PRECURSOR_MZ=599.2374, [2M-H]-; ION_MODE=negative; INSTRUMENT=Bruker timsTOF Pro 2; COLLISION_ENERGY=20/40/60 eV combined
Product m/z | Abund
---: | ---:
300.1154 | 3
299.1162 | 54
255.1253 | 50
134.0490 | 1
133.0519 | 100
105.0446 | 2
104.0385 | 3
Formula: C15H16N4O3
Rdbe: 10
Groups: carboxylic acid; amide; benzene ring
Smiles: O=C(O)C1(C(=O)Nc2ccc3[nH]nnc3c2)CC2(CCC2)C1
